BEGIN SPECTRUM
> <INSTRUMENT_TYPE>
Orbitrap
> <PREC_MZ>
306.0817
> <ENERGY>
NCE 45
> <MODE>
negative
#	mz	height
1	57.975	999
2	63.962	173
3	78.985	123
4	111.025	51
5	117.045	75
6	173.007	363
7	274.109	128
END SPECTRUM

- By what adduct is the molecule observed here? [M-H]-
- Neutral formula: C16H13N5S
- Precursor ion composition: C16H12N5S-
- Write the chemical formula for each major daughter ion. 117.045 C7H5N2-
